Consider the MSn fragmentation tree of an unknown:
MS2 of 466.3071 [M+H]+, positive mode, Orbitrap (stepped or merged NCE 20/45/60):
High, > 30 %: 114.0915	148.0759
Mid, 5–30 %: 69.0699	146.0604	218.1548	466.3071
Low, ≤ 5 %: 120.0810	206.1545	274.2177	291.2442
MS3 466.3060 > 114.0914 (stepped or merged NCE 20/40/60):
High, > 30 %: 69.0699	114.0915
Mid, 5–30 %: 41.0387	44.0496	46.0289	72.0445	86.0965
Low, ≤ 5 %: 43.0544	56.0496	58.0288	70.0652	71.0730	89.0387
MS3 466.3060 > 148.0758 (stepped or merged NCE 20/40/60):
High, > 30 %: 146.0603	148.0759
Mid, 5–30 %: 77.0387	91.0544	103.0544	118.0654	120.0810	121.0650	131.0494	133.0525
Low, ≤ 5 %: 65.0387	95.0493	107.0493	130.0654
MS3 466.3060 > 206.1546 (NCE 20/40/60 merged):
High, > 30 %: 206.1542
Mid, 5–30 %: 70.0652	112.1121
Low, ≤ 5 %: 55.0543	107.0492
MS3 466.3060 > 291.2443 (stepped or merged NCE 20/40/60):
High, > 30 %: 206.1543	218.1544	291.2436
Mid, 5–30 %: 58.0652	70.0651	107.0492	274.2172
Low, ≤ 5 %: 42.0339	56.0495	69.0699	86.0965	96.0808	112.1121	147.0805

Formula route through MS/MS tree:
C28H40N3O3+ -(C22H28N2O2)-> C6H12NO+
C28H40N3O3+ -(C19H30N2O2)-> C9H10NO+
C28H40N3O3+ -(C15H20N2O2)-> C13H20NO+
C28H40N3O3+ -(C10H9NO2)-> C18H31N2O+
Question: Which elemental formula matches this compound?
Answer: C28H39N3O3
Question: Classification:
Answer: Piperidines / Phenylpiperidines
Question: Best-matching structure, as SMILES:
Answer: CC(C)C(CN1CCC(C)(c2cccc(O)c2)C(C)C1)NC(=O)C1Cc2ccc(O)cc2CN1
Question: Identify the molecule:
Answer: JDTic
